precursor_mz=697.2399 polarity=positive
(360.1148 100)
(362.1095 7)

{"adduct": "[2M+Na]+", "formula": "C19H19N3OS", "instrument": "Bruker timsTOF Pro 2", "collision_energy": "40 eV", "ccs": "268.4"}
